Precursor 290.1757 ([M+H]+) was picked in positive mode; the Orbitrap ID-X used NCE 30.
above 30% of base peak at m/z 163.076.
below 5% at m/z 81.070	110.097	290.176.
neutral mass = 289.1678
formula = C17H23NO3
precursor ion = C17H24NO3+
fragments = 163.076 C10H11O2+, 110.097 C7H12N+
smiles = CCOc1cc(C(=O)N2CCC3(CCO3)CC2)ccc1C
